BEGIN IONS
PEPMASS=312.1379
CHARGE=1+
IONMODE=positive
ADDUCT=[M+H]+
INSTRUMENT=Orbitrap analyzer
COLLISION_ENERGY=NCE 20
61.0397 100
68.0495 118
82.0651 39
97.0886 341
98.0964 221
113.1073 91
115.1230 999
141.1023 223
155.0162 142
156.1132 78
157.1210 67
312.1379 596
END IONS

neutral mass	311.1304
fragments	141.1023 C7H13N2O+, 115.1230 C6H15N2+, 97.0886 C6H11N+
formula	C14H21N3O3S
rdbe	6
smiles	Cc1ccc(S(=O)(=O)NC(=O)NN2CCCCCC2)cc1
name	tolazamide
